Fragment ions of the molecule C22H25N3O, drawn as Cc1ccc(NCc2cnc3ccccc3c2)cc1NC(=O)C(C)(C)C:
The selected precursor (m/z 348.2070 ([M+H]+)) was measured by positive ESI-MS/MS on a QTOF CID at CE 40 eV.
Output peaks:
115.054   0.09 | 121.076   0.02 | 122.084   0.06 | 130.066   0.07 | 135.092   0.03 | 142.066   1.00 |
143.073   0.99 | 149.071   0.06 | 206.142   0.08 | 219.150   0.06 | 247.123   0.03 | 262.134   0.03 |
264.150   0.13 | 265.146   0.04 | 274.134   0.21 | 348.208   0.13
